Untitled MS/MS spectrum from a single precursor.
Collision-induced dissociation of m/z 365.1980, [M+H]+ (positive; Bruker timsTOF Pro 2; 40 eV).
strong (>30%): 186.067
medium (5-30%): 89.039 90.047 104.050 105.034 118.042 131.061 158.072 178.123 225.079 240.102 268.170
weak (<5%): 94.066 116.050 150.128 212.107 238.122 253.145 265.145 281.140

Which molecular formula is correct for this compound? C21H24N4O2
Predicted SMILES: c1cc(C(=O)Nc2cc(C(C)(C)C)ccc2OC)ccc1Cn1cncn1
